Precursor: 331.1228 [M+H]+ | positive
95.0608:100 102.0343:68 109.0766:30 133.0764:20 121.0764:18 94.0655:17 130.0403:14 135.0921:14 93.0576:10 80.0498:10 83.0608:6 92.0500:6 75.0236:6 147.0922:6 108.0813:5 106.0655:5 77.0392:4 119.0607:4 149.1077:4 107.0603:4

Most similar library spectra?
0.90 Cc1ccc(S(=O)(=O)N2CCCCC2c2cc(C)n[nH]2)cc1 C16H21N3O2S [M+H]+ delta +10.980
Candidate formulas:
C16H18N4O2S (+1.4 ppm), C13H20Cl2N6 (+8.7 ppm), C12H20F2O8 (+8.8 ppm); 66 CHNOPSFCl formulas within 10 ppm
What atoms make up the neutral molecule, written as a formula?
C16H18N4O2S
Q: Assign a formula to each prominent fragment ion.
109.0766 C6H9N2+, 102.0343 C7H4N+, 95.0608 C5H7N2+
Present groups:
nitrile; sulfonamide; benzene ring; piperidine; pyrazole
Name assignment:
3-{[2-(3-methyl-1H-pyrazol-5-yl)piperidin-1-yl]sulfonyl}benzonitrile
Annotation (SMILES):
Cc1cc(C2CCCCN2S(=O)(=O)c2cccc(C#N)c2)[nH]n1
Instrument:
Bruker timsTOF Pro 2
Which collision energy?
60 eV
CCS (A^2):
181.2
